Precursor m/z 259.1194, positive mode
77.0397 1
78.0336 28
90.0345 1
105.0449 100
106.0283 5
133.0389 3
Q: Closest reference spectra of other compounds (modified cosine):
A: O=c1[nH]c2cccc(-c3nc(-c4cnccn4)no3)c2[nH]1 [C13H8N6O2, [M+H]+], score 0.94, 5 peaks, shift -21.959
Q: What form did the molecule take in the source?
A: [M+H]+
Q: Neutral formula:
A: C13H14N4O2
Q: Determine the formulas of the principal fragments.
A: 106.0283 C6H4NO+, 105.0449 C6H5N2+
Q: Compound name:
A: 4-[3-(2-methylpropyl)-1,2,4-oxadiazol-5-yl]-2,3-dihydro-1H-1,3-benzodiazol-2-one
Q: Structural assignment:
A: CC(C)Cc1noc(-c2cccc3[nH]c(=O)[nH]c23)n1
Q: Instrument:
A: Bruker timsTOF Pro 2
Q: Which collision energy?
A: 60 eV
Q: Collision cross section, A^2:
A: 157.2
